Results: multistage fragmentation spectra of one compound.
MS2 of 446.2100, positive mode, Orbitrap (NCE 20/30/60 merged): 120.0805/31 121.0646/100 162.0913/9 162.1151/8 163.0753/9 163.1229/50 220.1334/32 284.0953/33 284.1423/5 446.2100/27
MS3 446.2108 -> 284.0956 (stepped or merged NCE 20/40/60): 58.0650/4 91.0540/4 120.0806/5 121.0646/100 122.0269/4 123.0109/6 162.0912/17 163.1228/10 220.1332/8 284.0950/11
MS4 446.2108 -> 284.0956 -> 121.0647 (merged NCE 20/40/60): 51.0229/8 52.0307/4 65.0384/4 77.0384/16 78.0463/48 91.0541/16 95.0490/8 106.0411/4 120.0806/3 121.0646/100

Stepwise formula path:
C23H32N3O4S+ -(C10H14N2)-> C13H18NO4S+ -(C5H9NO3S)-> C8H9O+
Fragmented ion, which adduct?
[M+H]+
Which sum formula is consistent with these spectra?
C23H31N3O4S
Structure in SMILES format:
COc1ccc(CCC(=O)NCCCS(=O)(=O)N2CCN(c3ccccc3)CC2)cc1
